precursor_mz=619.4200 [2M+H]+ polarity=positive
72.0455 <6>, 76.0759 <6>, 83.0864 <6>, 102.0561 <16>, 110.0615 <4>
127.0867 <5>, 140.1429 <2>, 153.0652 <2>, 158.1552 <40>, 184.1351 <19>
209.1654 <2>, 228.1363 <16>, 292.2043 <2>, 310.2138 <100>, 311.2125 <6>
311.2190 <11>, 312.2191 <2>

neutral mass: 309.2052
formula: C16H27N3O3
fragments: 310.2138 C16H28N3O3+, 184.1351 C10H18NO2+, 158.1552 C9H20NO+
smiles: CCc1noc(C)c1NC(=O)N(CC(C)O)C1CCCCC1
name: 1-cyclohexyl-3-(3-ethyl-5-methyl-1,2-oxazol-4-yl)-1-(2-hydroxypropyl)urea
instrument: Bruker timsTOF Pro 2
collision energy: 20/40/60 eV combined
ccs: 245.1
